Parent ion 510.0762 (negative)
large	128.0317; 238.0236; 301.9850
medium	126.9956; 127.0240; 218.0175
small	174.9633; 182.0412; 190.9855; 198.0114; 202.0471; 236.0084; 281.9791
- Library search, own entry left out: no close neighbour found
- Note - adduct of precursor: [M-H]-
- Formulas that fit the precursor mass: C15H18FN5O14 (+0.1 ppm), C24H21ClF3NO4S (+0.6 ppm), C15H20ClF6N7S2 (+4.0 ppm); 261 CHNOPSFCl formulas within 5 ppm
- Elemental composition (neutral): C24H21ClF3NO4S
- Annotate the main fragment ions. 128.0317 C6H4F2N-
- What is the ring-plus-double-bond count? 13
- Can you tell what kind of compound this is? Sulfanilides
- Elucidated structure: Fc1ccc(F)c(N(C(C)c2ccc(F)cc2CCCC(=O)O)S(=O)(=O)c2ccc(Cl)cc2)c1
- Which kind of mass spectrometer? Orbitrap ID-X
- Collision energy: NCE 60%
